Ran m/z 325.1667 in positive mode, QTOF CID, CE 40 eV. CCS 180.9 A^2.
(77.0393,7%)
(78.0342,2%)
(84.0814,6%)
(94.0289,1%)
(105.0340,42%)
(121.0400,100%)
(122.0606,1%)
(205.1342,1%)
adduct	[M+H]+
neutral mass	324.1586
formula	C18H20N4O2
groups	amide; urea; benzene ring; pyridine; piperidine
smiles	C1CC(NC(=O)c2ccccc2)CCN1C(=O)Nc1cccnc1
